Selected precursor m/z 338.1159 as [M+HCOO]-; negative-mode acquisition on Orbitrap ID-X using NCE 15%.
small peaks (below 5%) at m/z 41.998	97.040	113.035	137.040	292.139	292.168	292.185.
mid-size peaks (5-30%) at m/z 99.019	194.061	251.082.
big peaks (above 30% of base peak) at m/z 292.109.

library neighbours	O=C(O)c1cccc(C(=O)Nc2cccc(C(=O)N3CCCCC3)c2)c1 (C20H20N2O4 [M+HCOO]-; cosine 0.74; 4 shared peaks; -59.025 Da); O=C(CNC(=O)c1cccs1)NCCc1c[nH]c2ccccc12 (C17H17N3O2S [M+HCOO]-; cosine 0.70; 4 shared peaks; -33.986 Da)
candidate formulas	C14H16FN3O3 (+0.4 ppm), C6H18ClF2N7O2 (-0.5 ppm), C17H15N3O2 (+4.3 ppm); 16 CHNOPSFCl formulas within 5 ppm
formula	C14H16FN3O3
smiles	Cc1nocc1NC(=O)NCC(C)(O)c1ccc(F)cc1
